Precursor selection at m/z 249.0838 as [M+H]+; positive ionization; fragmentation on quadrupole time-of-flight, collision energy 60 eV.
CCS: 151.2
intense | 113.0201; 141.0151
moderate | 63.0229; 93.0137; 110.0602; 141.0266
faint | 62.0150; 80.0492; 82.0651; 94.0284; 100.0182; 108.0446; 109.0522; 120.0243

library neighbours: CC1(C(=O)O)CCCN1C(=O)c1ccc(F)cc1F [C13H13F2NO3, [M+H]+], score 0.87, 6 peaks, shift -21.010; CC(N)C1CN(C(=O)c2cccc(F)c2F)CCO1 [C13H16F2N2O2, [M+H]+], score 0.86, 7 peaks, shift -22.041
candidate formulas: C13H10F2N2O (+1.6 ppm), C12H15ClF2O (-5.7 ppm), C7H12F4N2O3 (-7.6 ppm); 19 CHNOPSFCl formulas within 10 ppm
formula: C13H10F2N2O
fragments: 141.0151 C7H3F2O+, 113.0201 C6H3F2+, 63.0229 C5H3+
smiles: Cc1cnccc1NC(=O)c1c(F)cccc1F
name: 2,6-difluoro-N-(3-methylpyridin-4-yl)benzamide
